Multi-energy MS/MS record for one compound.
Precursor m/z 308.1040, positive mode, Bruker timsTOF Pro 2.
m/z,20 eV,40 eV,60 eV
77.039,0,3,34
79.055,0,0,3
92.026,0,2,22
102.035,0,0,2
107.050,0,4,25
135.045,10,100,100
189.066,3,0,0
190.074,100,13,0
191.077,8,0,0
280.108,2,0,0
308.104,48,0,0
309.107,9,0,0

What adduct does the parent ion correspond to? [M+H]+. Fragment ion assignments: 190.074 C10H10N2O2+, 107.050 C7H7O+, 77.039 C6H5+. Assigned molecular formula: C17H13N3O3. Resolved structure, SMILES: c1cc(-c2nnc(COc3cccc(C#N)c3)o2)ccc1OC.
